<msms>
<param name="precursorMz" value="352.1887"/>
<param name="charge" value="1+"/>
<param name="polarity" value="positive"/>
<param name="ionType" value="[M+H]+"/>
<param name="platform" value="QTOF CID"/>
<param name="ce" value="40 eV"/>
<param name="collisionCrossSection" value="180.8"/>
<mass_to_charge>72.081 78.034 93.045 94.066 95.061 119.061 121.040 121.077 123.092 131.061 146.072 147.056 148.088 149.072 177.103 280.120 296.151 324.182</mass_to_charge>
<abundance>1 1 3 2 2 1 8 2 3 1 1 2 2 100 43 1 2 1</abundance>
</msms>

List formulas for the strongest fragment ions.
177.103 C10H13N2O+; 149.072 C8H9N2O+; 121.040 C6H5N2O+
Looking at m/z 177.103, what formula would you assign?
C10H13N2O+
Anyone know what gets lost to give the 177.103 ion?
C8H9N5
Formula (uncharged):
C18H21N7O
Best-matching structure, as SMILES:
CCN(CC)c1ccc(C(=O)Nc2ccc(C)c(-n3cnnn3)c2)cn1
